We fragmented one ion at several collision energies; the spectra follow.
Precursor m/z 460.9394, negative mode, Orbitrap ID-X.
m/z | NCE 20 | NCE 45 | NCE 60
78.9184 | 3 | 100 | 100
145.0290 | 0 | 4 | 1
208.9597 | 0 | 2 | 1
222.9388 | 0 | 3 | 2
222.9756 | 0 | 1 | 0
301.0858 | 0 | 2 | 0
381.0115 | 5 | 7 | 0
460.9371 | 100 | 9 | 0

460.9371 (C20H15Br2O3-) rules the low-energy spectrum, and 78.9184 (Br-) rules the high-energy one.
{"adduct": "[M-H]-", "fragments": "78.9184 Br-", "formula": "C20H16Br2O3", "smiles": "O=C1C(=Cc2ccc(O)c(Br)c2)CCCC1=Cc1ccc(O)c(Br)c1", "name": "Histone Acetyltransferase Inhibitor II"}
